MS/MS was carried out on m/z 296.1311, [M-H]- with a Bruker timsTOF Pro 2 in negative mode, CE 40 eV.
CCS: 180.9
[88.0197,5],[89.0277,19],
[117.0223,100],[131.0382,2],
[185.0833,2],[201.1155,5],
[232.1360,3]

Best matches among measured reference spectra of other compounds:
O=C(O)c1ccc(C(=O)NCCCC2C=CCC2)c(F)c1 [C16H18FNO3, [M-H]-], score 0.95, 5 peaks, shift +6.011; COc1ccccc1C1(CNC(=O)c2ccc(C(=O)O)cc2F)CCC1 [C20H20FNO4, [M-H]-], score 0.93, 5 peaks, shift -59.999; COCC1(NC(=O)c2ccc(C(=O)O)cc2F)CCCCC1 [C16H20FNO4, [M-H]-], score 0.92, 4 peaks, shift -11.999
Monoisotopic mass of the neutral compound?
297.1376
Formulas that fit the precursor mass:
C15H20FNO4 (+2.5 ppm), C11H19N7OS (+4.0 ppm), C8H23N7OS2 (-7.3 ppm), C15H21ClFN3 (-8.2 ppm); 25 CHNOPSFCl formulas within 10 ppm
What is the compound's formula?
C15H20FNO4
Identify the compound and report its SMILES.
COC(CNC(=O)c1ccc(C(=O)O)cc1F)C(C)(C)C
